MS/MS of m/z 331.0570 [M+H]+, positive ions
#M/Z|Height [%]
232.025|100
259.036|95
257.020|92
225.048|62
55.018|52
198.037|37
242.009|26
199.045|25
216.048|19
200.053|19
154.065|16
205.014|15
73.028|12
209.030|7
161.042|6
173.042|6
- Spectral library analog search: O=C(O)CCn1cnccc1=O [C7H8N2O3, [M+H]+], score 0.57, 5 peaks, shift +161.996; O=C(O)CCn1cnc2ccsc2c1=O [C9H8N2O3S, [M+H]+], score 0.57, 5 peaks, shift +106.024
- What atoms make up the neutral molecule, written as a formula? C16H14N2O2S2
- Classification: Organoheterocyclic compounds > Thienopyrimidines
- Give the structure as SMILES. Cc1ccc(-c2csc3ncnc(SCCC(=O)O)c23)cc1
- Identified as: TTP 22
- Instrument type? Orbitrap ID-X
- CE: NCE 60
